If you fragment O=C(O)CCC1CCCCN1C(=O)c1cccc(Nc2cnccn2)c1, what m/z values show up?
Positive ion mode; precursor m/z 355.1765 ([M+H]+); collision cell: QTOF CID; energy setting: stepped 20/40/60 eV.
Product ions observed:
strong (>30%): 170.0721 198.0670
medium (5-30%): 116.0502 140.1079 143.0614 169.0643 216.0775 355.1771
Ion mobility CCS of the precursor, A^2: 183.0
